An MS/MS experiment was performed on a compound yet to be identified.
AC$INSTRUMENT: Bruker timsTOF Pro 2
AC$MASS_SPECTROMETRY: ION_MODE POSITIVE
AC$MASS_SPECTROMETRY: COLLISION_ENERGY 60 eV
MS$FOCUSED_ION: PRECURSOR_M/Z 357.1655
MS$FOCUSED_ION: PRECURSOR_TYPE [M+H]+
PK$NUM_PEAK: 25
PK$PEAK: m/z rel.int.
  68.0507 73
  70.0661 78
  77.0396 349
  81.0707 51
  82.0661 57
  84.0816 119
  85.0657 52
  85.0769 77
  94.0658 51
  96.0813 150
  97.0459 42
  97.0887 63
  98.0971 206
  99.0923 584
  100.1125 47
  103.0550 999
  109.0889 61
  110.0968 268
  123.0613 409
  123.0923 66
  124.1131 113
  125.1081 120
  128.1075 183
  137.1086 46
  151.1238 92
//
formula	C17H25FN2O3S
smiles	O=S(=O)(CCc1ccc(F)cc1)N1CCN(C2CCCC2O)CC1
